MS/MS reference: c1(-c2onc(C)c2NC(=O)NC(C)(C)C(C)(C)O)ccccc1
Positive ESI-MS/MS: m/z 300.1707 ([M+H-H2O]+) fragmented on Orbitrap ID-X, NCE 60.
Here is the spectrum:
m/z 41.0384: 5 (C3H5+)
m/z 55.0540: 100 (C4H7+)
m/z 70.0648: 9 (C4H8N+)
m/z 79.0538: 24 (C6H7+)
m/z 83.0851: 65 (C6H11+)
m/z 85.0882: 12 (C5H11N+)
m/z 95.0487: 8
m/z 100.1117: 38 (C6H14N+)
m/z 105.0331: 46
m/z 106.0647: 72 (C7H8N+)
m/z 130.0647: 12 (C9H8N+)
m/z 134.0596: 73
